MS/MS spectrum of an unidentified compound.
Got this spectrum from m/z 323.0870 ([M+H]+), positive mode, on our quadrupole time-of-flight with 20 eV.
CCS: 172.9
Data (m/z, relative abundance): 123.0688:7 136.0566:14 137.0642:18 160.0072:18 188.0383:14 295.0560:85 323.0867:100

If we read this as [M+H]+, the neutral should be 323.0870 - 1.0073 = 322.0797 Da.
88 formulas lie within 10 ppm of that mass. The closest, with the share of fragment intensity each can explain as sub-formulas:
C15H13ClF2N4 +0.1 ppm, 100%
C10H10F4N6O2 -1.3 ppm, 100%
C13H9F3N6O +2.3 ppm, 100%
C15H15FN2O3S +3.0 ppm, 100%
C13H12F2N6S -4.7 ppm, 100%
Both C15H15FN2O3S and C15H13ClF2N4 annotate the same product ions, yet the formula is C15H15FN2O3S (+3.0 ppm, RDBE 9).
Diagnostic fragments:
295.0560 C13H12FN2O3S+, loss of ethylene (C2H4)
188.0383 C7H10NO3S+, loss of C8H6FN
160.0072 C5H6NO3S+, loss of C10H10FN
136.0566 C8H7FN+, loss of C7H9NO3S
Explained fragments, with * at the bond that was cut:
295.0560 *Oc1ccc(S(=O)(=O)N2CCc3ccc(F)cc32)cn1
188.0383 *S(=O)(=O)c1ccc(OCC)nc1
160.0072 *Oc1ccc(S(*)(=O)=O)cn1
136.0566 *N1CCc2ccc(F)cc21
Record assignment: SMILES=CCOc1ccc(S(=O)(=O)N2CCc3ccc(F)cc32)cn1; formula=C15H15FN2O3S
Caveat: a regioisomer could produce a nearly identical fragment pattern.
